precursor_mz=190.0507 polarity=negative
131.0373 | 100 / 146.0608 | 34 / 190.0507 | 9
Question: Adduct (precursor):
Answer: [M-H]-
Question: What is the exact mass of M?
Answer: 191.0582
Question: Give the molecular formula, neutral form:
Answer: C10H9NO3
Question: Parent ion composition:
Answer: C10H8NO3-
Question: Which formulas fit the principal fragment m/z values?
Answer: 146.0608 C9H8NO-; 131.0373 C8H5NO-
Question: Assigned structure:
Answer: COc1ccc2cc(C(=O)O)[nH]c2c1
Question: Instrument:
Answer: Orbitrap ID-X, MSn scans merged into one pseudo-MS2
Question: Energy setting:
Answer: NCE 15/20/40/60 merged
